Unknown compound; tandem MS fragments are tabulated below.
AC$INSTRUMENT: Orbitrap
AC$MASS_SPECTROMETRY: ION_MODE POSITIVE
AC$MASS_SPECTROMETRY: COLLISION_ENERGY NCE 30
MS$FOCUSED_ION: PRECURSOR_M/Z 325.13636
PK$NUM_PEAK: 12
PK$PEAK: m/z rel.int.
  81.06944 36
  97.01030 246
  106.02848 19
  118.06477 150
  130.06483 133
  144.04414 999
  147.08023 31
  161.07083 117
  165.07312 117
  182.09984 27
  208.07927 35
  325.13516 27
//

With [M+H]+ as the ion type, we get M = 325.13636 - 1.0073 = 324.1291.
24 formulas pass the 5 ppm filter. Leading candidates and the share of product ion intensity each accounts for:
C11H16N8O4 -1.1 ppm, 87%
C7H20F3N6O3P +1.3 ppm, 81%
C19H20N2OS -1.7 ppm, 100%
C11H22ClFN6S -2.6 ppm, 84%
C19H20N2OS accounts for m/z 97.01030 as C5H5S+, something the runner-up C11H16N8O4 cannot do.
The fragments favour C19H20N2OS (-1.7 ppm; RDBE 11).
Subformula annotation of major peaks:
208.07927 C11H14NOS+, loss of C8H7N
165.07312 C10H13S+, loss of C9H8N2O
161.07083 C9H9N2O+, loss of C10H12S
144.04414 C9H6NO+, loss of C10H15NS
118.06477 C8H8N+, loss of C11H13NOS
97.01030 C5H5S+, loss of C14H16N2O
81.06944 C6H9+, loss of C13H12N2OS
The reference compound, O=C(NCC1(c2ccsc2)CCCC1)c1cc2ccccc2[nH]1, has the formula C19H20N2OS.
